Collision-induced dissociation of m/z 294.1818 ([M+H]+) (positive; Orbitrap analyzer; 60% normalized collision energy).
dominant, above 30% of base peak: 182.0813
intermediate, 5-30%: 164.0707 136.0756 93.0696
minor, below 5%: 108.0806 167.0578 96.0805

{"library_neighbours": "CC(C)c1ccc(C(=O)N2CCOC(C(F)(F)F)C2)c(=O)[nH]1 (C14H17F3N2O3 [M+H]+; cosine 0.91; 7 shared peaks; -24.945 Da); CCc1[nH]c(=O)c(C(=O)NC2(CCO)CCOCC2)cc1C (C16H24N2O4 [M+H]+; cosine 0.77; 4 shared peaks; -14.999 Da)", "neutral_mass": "293.1739", "formula": "C15H23N3O3", "smiles": "CNC(=O)C(NC(=O)c1ccc(C(C)C)[nH]c1=O)C(C)C"}
